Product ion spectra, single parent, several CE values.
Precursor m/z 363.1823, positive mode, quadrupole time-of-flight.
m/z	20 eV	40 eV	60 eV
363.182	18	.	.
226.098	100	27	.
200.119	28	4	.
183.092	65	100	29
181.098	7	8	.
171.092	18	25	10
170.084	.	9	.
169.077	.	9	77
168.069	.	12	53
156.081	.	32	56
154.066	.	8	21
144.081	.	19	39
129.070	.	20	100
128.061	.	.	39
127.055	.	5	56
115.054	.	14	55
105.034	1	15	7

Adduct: [M+H]+
Formula: C21H22N4O2
Name: N-(4-ethoxyphenyl)-4-phenyl-1H,4H,5H,6H,7H-imidazo[4,5-c]pyridine-5-carboxamide
Smiles: CCOc1ccc(NC(=O)N2CCc3[nH]cnc3C2c2ccccc2)cc1
